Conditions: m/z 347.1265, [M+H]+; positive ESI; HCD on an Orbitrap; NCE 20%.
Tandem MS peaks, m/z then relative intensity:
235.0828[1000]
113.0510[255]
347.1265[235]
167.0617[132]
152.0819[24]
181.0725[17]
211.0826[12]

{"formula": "C15H15FN6O3", "groups": "amide, pyridine, imidazole, pyrimidine, aryl fluoride", "smiles": "Cn1c(=O)c2c(ncn2CCC(=O)Nc2ccncc2F)n(C)c1=O"}
